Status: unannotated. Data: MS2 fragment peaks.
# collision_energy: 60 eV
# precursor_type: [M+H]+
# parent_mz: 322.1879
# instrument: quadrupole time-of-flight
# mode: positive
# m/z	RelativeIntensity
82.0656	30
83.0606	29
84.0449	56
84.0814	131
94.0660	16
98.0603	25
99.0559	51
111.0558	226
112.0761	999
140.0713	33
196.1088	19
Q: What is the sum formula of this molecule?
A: C15H23N5O3
Q: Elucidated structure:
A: Cc1nnc(C2CN(Cc3nc(CC(C)C)no3)CC(C)O2)o1
